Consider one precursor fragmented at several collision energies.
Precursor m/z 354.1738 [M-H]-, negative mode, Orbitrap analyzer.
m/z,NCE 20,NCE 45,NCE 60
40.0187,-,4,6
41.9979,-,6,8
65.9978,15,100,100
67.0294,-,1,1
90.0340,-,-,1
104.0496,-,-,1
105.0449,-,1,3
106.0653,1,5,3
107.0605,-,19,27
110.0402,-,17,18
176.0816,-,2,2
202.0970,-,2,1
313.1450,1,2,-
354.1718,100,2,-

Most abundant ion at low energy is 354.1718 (C19H21FN5O-); at high energy it is 65.9978 (C3NO-).
{"formula": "C19H22FN5O", "smiles": "c1cccc(N2CCN(C3=NC4(CCCC4)C(C#N)C(=O)N3)CC2)c1F"}
